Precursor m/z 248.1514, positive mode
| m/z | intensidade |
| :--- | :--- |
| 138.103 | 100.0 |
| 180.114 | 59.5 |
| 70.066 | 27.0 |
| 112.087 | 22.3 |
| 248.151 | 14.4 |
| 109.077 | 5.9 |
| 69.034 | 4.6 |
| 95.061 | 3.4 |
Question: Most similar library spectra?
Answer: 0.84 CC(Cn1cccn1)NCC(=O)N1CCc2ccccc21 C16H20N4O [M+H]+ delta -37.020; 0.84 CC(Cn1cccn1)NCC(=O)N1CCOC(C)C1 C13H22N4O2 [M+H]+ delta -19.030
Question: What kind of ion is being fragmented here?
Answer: [M+H]+
Question: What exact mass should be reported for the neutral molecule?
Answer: 247.1433
Question: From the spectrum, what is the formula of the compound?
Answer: C12H17N5O
Question: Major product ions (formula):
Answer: 180.114 C9H14N3O+, 138.103 C7H12N3+, 70.066 C4H8N+
Question: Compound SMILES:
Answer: CC(Cn1cccn1)NCc1noc(C2CC2)n1
Question: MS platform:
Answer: Bruker timsTOF Pro 2
Question: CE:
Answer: 20 eV
